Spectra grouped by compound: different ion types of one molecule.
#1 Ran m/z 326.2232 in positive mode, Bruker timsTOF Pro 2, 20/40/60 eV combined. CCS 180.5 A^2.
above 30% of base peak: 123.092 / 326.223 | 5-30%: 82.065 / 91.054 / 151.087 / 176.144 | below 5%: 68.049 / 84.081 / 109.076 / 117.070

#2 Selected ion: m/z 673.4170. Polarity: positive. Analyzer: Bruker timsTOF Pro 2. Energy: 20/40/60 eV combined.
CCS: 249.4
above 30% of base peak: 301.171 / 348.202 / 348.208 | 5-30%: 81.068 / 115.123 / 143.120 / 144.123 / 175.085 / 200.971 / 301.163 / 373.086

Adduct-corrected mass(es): 325.2159 from 326.2232 as [M+H]+; 325.2139 from 673.4170 as [2M+Na]+.
Assigned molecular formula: C20H27N3O. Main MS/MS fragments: from the [2M+Na]+ precursor, 348.202 C20H27N3NaO+; 175.085 C8H12N2NaO+. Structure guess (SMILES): Cc1nn(C)c(C)c1CC(=O)N1CCCCC1Cc1ccccc1.
